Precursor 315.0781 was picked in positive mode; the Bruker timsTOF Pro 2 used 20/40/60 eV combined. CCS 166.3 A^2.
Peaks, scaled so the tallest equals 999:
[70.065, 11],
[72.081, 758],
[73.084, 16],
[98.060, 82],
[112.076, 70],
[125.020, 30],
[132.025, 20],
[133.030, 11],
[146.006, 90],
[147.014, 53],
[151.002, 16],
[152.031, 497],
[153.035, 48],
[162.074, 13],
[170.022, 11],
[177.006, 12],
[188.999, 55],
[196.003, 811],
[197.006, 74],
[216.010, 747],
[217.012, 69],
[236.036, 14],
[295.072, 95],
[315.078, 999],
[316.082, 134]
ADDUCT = [M+H]+
NEUTRAL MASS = 314.0701
PRECURSOR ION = C14H14F3N2OS+
FRAGMENTS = 216.010 C9H5F3NS+, 196.003 C9H4F2NS+, 72.081 C4H10N+
FORMULA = C14H13F3N2OS
RDBE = 8
GROUPS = amide; nitrile; thioether; benzene ring; trifluoromethyl
SMILES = CN(C(=O)CSc1ccc(C#N)c(C(F)(F)F)c1)C1CC1
